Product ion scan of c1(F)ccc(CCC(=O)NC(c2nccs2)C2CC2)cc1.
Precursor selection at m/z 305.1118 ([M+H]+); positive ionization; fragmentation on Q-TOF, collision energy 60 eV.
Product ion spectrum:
#mass, Rel. Int. %, Ion
77.040, 3, 
78.035, 4, 
86.007, 2, 
94.066, 3, 
96.003, 3, 
98.007, 22, 
99.014, 9, C4H5NS+
103.055, 4, 
104.051, 3, 
105.058, 6, 
109.046, 9, C7H6F+
111.027, 3, 
123.014, 100, 
136.022, 52, 
138.038, 25, 
